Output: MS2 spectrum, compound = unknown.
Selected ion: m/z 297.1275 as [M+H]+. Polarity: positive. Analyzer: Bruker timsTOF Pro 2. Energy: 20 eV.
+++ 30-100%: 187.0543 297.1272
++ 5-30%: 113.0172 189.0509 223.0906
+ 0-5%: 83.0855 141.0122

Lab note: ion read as [M+H]+, so M = 297.1275 - 1.0073 = 296.1202 Da.
Elemental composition C14H20N2O3S (+2.6 ppm, RDBE 6), picked from 32 formulas within 10 ppm.
Explained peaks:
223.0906 C11H15N2OS+, loss of C3H6O2
187.0543 C7H11N2O2S+, loss of C7H10O
141.0122 C5H5N2OS+, loss of C9H16O2
113.0172 C4H5N2S+, loss of C10H16O3
These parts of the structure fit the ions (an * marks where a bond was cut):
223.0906 *Cc1csc(NC(=O)CC2CCCC2)n1
187.0543 *Nc1nc(CC(=O)OCC)cs1
113.0172 *Cc1csc(N*)n1
Candidate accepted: CCOC(=O)Cc1csc(NC(=O)CC2CCCC2)n1, C14H20N2O3S.
